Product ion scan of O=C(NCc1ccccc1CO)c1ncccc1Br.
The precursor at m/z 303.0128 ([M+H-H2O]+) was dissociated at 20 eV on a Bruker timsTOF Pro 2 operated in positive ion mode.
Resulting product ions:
77.040, 4 C6H5+
93.070, 27 C7H9+
121.065, 46 C8H9O+
155.945, 8 C5H3BrN+
182.954, 8 C6H4BrN2+
183.940, 100 C6H3BrNO+
303.014, 82 C14H12BrN2O+
Collision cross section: 159.8
